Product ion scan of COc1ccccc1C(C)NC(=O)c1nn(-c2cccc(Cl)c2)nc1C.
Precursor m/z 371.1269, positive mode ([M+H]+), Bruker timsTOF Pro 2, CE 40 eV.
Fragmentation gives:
mz | int
---: | ---:
77.0389 | 0.04
79.0546 | 0.05
103.0547 | 0.05
105.0703 | 0.34
120.0576 | 0.04
135.0810 | 1.00
220.0277 | 0.21
CCS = 193.2
